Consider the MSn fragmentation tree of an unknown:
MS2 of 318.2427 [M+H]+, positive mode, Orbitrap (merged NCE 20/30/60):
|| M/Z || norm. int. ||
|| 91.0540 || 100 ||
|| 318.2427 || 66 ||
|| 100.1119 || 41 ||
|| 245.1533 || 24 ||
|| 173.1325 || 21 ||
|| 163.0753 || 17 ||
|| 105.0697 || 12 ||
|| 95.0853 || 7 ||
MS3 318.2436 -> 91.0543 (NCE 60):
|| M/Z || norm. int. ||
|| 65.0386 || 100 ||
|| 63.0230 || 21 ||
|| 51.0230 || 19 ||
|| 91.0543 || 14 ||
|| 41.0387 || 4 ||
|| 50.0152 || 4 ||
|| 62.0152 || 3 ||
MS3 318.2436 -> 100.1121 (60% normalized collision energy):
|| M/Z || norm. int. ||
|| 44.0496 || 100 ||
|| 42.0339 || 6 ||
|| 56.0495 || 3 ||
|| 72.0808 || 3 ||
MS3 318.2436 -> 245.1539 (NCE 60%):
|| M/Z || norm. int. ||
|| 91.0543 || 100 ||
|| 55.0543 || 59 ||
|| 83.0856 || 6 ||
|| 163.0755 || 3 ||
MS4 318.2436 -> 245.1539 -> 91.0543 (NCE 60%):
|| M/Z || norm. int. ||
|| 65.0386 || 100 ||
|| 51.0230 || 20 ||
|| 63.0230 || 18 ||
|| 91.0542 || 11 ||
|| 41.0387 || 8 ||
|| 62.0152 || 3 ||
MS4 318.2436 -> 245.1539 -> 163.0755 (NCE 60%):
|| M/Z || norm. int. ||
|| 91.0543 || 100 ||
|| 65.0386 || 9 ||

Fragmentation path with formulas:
C20H32NO2+ -(C13H25NO2)-> C7H7+
C20H32NO2+ -(C14H18O2)-> C6H14N+
C20H32NO2+ -(C4H11N)-> C16H21O2+ -(C9H14O2)-> C7H7+
C20H32NO2+ -(C4H11N)-> C16H21O2+ -(C6H10)-> C10H11O2+
Which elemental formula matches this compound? C20H31NO2. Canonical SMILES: CCN(CC)CCOC(=O)C(c1ccccc1)C1CCCCC1. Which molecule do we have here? drofenine.
